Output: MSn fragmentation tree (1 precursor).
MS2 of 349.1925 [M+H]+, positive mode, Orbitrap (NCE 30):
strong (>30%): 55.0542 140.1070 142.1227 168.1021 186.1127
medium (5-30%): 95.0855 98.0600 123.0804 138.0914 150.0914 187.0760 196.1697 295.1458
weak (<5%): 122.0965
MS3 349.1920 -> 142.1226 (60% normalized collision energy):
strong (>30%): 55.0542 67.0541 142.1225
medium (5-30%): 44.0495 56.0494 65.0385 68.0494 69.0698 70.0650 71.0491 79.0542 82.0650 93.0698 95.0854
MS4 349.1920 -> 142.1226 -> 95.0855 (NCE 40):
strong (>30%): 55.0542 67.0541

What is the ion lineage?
C19H26FN2O3+ -(C11H10FNO2)-> C8H16NO+ -(CH5NO)-> C7H11+
Empirical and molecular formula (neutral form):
C19H25FN2O3
Give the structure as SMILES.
O=C(Nc1cc(F)ccc1OCC1CC1)N1CCC(C2CCOC2)C1
